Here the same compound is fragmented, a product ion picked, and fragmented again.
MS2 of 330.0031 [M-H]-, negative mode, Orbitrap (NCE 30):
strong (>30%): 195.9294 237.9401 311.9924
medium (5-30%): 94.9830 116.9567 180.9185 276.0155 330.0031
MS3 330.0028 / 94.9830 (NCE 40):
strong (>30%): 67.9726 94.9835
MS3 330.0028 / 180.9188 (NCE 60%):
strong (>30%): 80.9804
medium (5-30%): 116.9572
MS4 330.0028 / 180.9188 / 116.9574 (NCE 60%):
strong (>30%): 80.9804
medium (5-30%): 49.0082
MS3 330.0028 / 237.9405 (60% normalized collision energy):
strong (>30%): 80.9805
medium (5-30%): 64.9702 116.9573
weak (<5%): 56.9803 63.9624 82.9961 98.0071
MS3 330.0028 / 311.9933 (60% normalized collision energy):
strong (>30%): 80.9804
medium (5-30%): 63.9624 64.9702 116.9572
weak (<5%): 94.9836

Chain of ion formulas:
C13H13ClNO3S2-, minus C9H11NO gives C4H2ClO2S2-, minus O2S gives C4H2ClS-
C13H13ClNO3S2-, minus C7H8 gives C6H5ClNO3S2-
C13H13ClNO3S2-, minus H2O gives C13H11ClNO2S2-
Formula: C13H14ClNO3S2
Smiles: O=S(=O)(NCC(O)Cc1ccccc1)c1ccc(Cl)s1
